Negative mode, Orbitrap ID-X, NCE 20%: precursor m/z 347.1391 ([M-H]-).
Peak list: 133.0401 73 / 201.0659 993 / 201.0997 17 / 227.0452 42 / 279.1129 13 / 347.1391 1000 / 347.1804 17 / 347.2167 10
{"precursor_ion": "C21H19N2O3-", "formula": "C21H20N2O3", "rdbe": "13", "groups": "amide, benzene ring, furan", "smiles": "CCC(C(=O)Nc1ccccc1NC(=O)c1ccco1)c1ccccc1"}
